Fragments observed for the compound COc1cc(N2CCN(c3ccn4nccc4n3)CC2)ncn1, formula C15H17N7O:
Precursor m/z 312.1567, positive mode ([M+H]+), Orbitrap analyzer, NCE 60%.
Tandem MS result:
major, >30%: 111.055 [C5H7N2O+]; 152.082 [C7H10N3O+]; 161.082 [C8H9N4+]; 187.098 [C10H11N4+]
moderate, 5-30%: 44.049 [C2H6N+]; 93.044 [C5H5N2+]; 95.060; 96.044; 109.076; 118.040 [C6H4N3+]; 125.071; 134.071 [C7H8N3+]; 136.050 [C6H6N3O+]; 137.058 [C6H7N3O+]; 137.071 [C7H9N2O+]; 178.098 [C9H12N3O+]
